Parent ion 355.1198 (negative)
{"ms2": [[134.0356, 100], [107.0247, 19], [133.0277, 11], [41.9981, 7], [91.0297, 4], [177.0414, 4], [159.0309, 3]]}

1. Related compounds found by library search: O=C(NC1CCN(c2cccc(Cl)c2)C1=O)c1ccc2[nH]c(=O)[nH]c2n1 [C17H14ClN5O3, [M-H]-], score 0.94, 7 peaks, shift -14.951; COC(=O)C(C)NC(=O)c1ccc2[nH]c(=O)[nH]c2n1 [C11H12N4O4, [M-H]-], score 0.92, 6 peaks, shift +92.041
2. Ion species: [M-H]-
3. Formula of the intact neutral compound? C21H16N4O2
4. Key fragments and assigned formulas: 134.0356 C6H4N3O-, 133.0277 C6H3N3O-, 41.9981 CNO-
5. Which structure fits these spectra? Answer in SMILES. O=C(c1ccc2[nH]c(=O)[nH]c2n1)N1Cc2ccccc2-c2ccccc2C1
6. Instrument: Orbitrap ID-X
7. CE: NCE 60
